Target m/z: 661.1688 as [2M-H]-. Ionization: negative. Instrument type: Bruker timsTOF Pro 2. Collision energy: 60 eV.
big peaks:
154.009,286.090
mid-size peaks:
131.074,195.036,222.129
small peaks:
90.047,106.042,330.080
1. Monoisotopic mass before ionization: 331.0878
2. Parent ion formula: C34H33N2O8S2-
3. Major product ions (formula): 286.090 C16H16NO2S-; 154.009 C7H6O2S-; 131.074 C9H9N-
4. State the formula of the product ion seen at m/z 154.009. C7H6O2S-
5. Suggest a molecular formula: C17H17NO4S
6. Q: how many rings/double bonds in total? 10
7. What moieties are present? carboxylic acid, aniline nitrogen, sulfonamide, benzene ring
8. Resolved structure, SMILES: O=C(O)Cc1ccc(S(=O)(=O)Nc2ccc3c(c2)CCC3)cc1
